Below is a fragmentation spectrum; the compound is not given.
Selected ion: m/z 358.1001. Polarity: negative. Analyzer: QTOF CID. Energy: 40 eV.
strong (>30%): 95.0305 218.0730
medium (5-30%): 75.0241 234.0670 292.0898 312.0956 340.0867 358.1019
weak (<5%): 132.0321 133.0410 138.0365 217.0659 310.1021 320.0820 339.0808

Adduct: [M-H]-
Precursor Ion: C21H13FN3O2-
Neutral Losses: H2O (water) to 340.0867
Formula: C21H14FN3O2
Rdbe: 16
Name: 2-fluoro-N-[2-(3-oxo-3,4-dihydroquinoxalin-2-yl)phenyl]benzamide
Smiles: O=C(Nc1ccccc1-c1nc2ccccc2[nH]c1=O)c1ccccc1F
